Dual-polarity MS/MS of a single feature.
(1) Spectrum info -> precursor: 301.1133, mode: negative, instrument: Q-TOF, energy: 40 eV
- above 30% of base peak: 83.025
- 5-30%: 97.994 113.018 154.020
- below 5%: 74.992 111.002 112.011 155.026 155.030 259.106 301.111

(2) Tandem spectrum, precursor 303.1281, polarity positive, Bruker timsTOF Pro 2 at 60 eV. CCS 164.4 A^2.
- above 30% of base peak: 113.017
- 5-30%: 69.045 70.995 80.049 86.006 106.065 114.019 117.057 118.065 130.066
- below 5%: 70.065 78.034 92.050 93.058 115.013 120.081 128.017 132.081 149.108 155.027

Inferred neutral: 302.1206 from 301.1133 as [M-H]-; 302.1208 from 303.1281 as [M+H]+
Formula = C15H18N4OS
Fragments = from the [M+H]+ precursor, 130.066 C9H8N+; 118.065 C8H8N+; 113.017 C4H5N2S+; 86.006 C3H4NS+; 80.049 C5H6N+
Smiles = CC(=O)Nc1nc(CN2CCCC2c2cccnc2)cs1
